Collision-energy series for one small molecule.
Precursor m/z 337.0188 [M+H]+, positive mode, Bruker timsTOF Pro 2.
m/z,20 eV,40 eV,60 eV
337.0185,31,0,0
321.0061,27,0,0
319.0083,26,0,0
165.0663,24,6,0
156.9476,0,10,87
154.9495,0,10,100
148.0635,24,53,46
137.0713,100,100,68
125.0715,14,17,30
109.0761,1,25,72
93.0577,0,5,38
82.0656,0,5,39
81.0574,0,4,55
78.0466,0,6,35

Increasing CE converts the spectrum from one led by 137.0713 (C7H9N2O+) to one led by 154.9495 (C6H4Br+).
Formula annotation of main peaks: 319.0083 C14H12BrN2O2+; 165.0663 C8H9N2O2+; 154.9495 C6H4Br+; 148.0635 C8H8N2O+; 137.0713 C7H9N2O+; 125.0715 C6H9N2O+; 109.0761 C6H9N2+; 82.0656 C5H8N+
Which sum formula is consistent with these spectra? C14H13BrN2O3
Write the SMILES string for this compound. Cn1cccc(NC(=O)COc2ccc(Br)cc2)c1=O
Assigned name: 2-(4-bromophenoxy)-N-(1-methyl-2-oxo-1,2-dihydropyridin-3-yl)acetamide
